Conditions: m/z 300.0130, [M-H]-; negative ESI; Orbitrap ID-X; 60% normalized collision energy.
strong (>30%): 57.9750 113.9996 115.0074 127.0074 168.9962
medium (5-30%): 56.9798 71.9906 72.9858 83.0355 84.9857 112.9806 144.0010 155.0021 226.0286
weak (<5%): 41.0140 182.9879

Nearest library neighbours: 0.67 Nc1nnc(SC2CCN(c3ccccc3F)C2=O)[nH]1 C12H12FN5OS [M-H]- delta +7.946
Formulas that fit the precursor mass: C10H9ClFN5OS (+0.8 ppm), C9H9FN5O2PS (+1.4 ppm), C12H13Cl2N3S (-1.5 ppm); 28 CHNOPSFCl formulas within 5 ppm
Formula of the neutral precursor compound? C10H9ClFN5OS
Report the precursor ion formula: C10H8ClFN5OS-
Which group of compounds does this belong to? Anilides
Q: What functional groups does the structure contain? amide, thioether, benzene ring, aryl fluoride, aryl chloride
SMILES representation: Nc1nc(SCC(=O)Nc2ccc(F)c(Cl)c2)n[nH]1
